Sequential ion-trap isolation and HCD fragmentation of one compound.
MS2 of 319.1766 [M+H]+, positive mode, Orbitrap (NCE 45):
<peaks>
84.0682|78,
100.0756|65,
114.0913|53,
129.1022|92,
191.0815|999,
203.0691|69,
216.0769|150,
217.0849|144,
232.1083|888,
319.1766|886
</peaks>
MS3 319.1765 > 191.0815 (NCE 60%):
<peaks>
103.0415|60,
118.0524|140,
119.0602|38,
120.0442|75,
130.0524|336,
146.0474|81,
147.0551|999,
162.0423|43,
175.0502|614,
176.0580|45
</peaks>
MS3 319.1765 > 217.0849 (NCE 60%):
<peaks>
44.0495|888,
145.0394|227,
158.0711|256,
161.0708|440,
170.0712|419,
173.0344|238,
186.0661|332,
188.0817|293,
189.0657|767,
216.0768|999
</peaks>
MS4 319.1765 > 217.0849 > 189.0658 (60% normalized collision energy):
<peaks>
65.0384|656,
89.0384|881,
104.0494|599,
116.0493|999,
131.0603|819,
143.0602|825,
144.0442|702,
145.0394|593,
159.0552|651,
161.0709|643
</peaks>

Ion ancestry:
C16H23N4O3+ -(C6H12N2O)-> C10H11N2O2+
1. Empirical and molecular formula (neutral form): C16H22N4O3
2. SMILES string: COc1cc2ncnc(N3CCN(CCO)CC3)c2cc1OC
